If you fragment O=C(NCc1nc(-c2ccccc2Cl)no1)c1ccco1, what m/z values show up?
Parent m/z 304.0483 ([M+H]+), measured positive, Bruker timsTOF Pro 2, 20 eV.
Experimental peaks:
strong (>30%): 95.013 [C5H3O2+] 124.040 [C6H6NO2+]
medium (5-30%): 152.035
weak (<5%): 153.022 [C7H6ClN2+]
